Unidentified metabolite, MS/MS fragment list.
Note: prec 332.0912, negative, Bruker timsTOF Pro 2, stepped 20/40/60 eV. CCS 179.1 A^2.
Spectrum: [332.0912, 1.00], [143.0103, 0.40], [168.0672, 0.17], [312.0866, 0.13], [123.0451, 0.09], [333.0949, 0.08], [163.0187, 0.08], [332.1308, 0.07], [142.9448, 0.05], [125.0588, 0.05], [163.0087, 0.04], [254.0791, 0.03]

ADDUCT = [M-H]-
FORMULA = C15H15F4NO3
SMILES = O=C(NC1CCC(C(=O)O)CC1)c1cc(C(F)(F)F)ccc1F
